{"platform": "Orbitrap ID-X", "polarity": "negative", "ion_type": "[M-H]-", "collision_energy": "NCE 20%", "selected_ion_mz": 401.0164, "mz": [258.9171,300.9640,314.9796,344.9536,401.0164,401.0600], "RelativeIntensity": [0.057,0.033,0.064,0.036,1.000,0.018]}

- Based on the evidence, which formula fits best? C15H19BrN2O4S
- Suggested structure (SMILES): Cc1c(Br)sc2[nH]c(=O)n(C(C)(C)C(=O)OC(C)(C)C)c(=O)c12
